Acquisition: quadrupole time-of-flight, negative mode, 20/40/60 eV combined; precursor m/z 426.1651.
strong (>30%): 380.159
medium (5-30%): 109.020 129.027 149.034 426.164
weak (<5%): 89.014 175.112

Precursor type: [M+HCOO]-
Monoisotopic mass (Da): 381.1664
Best-matching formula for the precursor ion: C20H23F3N3O4-
Key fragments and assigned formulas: 380.159 C19H21F3N3O2-, 149.034 C5H4F3N2-, 129.027 C5H3F2N2-, 109.020 C5H2FN2-
What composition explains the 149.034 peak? C5H4F3N2-
Losses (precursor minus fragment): CH2O2 (formic acid from the adduct) to 380.159
What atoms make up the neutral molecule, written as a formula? C19H22F3N3O2
Total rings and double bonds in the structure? 9
Functional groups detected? amide; methoxy; benzene ring; pyrazole; trifluoromethyl
Deduced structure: COc1cccc(C2(CNC(=O)c3cnn(CC(F)(F)F)c3)CCCC2)c1
